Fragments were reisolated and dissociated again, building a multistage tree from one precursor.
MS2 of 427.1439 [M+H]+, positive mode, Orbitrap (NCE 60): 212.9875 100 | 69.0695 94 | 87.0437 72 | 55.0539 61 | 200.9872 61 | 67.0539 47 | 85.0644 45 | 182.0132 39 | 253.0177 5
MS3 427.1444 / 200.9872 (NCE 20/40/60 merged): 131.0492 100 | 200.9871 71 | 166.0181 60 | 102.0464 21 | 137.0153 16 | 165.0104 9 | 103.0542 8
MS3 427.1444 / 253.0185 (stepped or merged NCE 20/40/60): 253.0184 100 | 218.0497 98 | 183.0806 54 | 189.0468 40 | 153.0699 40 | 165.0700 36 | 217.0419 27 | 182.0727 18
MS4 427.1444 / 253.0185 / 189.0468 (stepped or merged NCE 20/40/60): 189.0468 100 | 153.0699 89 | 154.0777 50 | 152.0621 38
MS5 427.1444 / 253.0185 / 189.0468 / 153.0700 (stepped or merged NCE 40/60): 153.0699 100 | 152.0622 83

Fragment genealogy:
C22H29Cl2O4+, minus C13H22O3 gives C9H7Cl2O+
C22H29Cl2O4+, minus C9H18O3 gives C13H11Cl2O+
FORMULA	C22H28Cl2O4
SMILES	CCCCC1(C2CCCC2)Cc2cc(OCCCC(=O)O)c(Cl)c(Cl)c2C1=O
NAME	DCPIB
